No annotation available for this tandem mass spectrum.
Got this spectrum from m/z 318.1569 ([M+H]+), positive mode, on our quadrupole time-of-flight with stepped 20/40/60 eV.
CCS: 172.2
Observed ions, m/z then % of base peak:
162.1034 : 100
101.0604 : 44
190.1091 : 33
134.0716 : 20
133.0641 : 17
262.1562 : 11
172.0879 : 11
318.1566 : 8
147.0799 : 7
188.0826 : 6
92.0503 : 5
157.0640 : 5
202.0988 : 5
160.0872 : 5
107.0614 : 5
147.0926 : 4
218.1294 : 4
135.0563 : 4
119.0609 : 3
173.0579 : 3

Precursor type [M+H]+; M(neutral) = 318.1569 - 1.0073 = 317.1496 Da.
Neutral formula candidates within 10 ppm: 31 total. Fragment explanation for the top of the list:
C13H24N3O4P -2.6 ppm, 90%
C15H19N5O3 +2.6 ppm, 100%
C13H16FN9 -5.2 ppm, 80%
C9H20N9O2P +5.9 ppm, 99%
C10H17F2N9O -8.8 ppm, 78%
Equal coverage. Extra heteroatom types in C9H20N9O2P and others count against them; C15H19N5O3 stands (+2.6 ppm, RDBE 9).
Formulas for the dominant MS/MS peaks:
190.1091 C9H12N5+, loss of C6H8O3
101.0604 C5H9O2+, loss of C10H11N5O
92.0503 C6H6N+, loss of C9H14N4O3
Cleavage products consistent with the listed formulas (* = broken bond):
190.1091 *Nc1ccccc1-n1nnnc1CC
101.0604 *C1OCCOC1C
92.0503 *Nc1ccccc1*
Confirmed: CCc1nnnn1-c1ccccc1NC(=O)C1OCCOC1C (C15H19N5O3).
